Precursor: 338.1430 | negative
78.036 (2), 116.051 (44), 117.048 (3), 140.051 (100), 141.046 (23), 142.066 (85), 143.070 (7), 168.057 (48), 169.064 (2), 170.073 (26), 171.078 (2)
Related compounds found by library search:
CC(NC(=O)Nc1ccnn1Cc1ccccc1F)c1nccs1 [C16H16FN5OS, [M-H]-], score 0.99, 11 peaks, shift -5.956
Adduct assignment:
[M-H]-
Chemical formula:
C18H18FN5O
Best-matching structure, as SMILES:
CC(NC(=O)Nc1ccnn1Cc1ccccc1F)c1ccncc1
MS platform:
Bruker timsTOF Pro 2
Energy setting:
60 eV
CCS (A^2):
181.4
